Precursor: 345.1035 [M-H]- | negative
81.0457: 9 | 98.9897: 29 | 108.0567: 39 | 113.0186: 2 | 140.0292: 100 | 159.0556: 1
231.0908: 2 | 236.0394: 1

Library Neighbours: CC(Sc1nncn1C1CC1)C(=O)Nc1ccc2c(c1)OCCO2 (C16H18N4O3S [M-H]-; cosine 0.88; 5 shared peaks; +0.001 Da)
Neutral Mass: 346.1100
Candidate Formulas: C12H21ClF2N2O5 (+0.2 ppm), C11H21F2N2O6P (+0.7 ppm), C16H18N4O3S (+2.4 ppm), C10H23N2O9P (-9.7 ppm); 89 CHNOPSFCl formulas within 10 ppm
Formula: C16H18N4O3S
Fragments: 140.0292 C5H6N3S-; 108.0567 C5H6N3-
Smiles: C=CCn1cnnc1SCC(=O)Nc1ccc2c(c1)OCCCO2
Instrument: Bruker timsTOF Pro 2
Collision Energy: 40 eV
Ccs: 183.0
